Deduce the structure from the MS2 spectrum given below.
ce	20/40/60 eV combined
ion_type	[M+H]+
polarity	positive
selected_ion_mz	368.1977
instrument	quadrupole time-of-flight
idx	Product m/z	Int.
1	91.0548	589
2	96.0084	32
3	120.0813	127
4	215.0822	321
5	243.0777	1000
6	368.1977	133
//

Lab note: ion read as [M+H]+, so M = 368.1977 - 1.0073 = 367.1904 Da.
Candidates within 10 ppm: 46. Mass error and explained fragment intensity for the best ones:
C14H25N9OS +0.4 ppm, 100%
C18H26FN3O4 -0.8 ppm, 100%
C19H30NO4P -2.2 ppm, 100%
C21H25N3O3 +2.3 ppm, 100%
C20H30ClNO3 -2.7 ppm, 100%
Candidate C21H25N3O3 preferred (+2.3 ppm, RDBE 11); candidates such as C14H25N9OS achieve the same coverage only with more heteroatom kinds.
Product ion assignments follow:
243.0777 C13H11N2O3+, loss of C8H15N
215.0822 C12H11N2O2+, loss of C9H15NO
120.0813 C8H10N+, loss of C13H16N2O3
96.0084 C4H2NO2+, loss of C17H24N2O
91.0548 C7H7+, loss of C14H19N3O3; benzyl/tropylium
Fragment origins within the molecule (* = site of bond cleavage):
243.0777 *C(=O)Cn1c(=O)ccn(Cc2ccccc2)c1=O
215.0822 *Cn1c(=O)ccn(Cc2ccccc2)c1=O
91.0548 *Cc1ccccc1
ID: CC1(C)CN(C(=O)Cn2c(=O)ccn(Cc3ccccc3)c2=O)C1C1CC1  FORMULA: C21H25N3O3
